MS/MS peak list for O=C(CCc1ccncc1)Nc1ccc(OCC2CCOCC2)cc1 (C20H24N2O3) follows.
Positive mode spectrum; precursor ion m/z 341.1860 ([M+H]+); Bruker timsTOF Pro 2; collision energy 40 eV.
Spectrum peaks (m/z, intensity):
106.0653 100 = C7H8N+; 109.0525 6 = C6H7NO+; 134.0606 4 = C8H8NO+
243.1136 7 = C14H15N2O2+; 341.1869 16 = C20H25N2O3+
